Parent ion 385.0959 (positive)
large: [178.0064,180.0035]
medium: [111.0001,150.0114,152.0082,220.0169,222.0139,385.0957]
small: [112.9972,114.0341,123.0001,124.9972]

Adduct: [M+H]+
Neutral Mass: 384.0877
Formula: C20H17ClN2O4
Fragments: 220.0169 C11H7ClNO2+, 178.0064 C9H5ClNO+, 150.0114 C8H5ClN+, 111.0001 C6H4Cl+
Smiles: Cc1onc(-c2ccccc2Cl)c1C(=O)NCC1COc2ccccc2O1
Instrument: Bruker timsTOF Pro 2
Collision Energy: stepped 20/40/60 eV
Ccs: 184.5
